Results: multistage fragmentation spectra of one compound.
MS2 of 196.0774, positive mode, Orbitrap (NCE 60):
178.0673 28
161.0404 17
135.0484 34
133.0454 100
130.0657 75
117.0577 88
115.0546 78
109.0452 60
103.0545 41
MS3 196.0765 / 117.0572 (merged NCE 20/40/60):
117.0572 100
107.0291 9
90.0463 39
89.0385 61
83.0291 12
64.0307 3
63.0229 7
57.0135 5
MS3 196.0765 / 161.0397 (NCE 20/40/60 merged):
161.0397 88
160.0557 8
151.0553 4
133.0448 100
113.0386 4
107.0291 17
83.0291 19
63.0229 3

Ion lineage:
C10H11FNO2+, minus C2H4FO2 gives C8H7N+
C10H11FNO2+, minus H5NO gives C10H6FO+
ADDUCT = [M+H]+
FORMULA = C10H10FNO2
SMILES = O=C(O)c1ccc(F)c2c1CNCC2
